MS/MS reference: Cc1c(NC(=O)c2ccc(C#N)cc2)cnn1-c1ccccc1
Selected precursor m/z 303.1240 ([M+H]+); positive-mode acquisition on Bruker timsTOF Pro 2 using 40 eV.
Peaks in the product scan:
130.0296 100 C8H4NO+
102.0346 46 C7H4N+
118.0661 15
173.0956 7
130.0663 6
157.0769 5 C10H9N2+
77.0392 4 C6H5+
285.1138 4 C18H13N4+
117.0580 3
120.0452 2 C7H6NO+
172.0879 2 C10H10N3+
CCS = 181.0
